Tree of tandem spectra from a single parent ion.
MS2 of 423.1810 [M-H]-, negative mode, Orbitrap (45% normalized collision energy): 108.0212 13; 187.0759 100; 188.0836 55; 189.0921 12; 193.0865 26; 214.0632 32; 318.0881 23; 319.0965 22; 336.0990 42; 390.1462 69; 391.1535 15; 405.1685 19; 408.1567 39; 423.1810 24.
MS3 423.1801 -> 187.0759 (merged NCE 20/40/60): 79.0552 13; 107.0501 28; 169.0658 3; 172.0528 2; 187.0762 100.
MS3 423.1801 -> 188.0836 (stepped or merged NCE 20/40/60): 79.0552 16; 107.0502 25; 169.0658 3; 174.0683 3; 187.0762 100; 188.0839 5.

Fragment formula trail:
C25H27O6- -(C13H16O4)-> C12H11O2-
C25H27O6- -(C13H15O4)-> C12H12O2-
formula	C25H28O6
class	Stilbenes
smiles	Oc1cc2c(cc1C(=O)Cc1ccc3c(c1OC)C=CC(C)(C)O3)CC(O)C(C)(C)O2
name	Dihydromunduletone
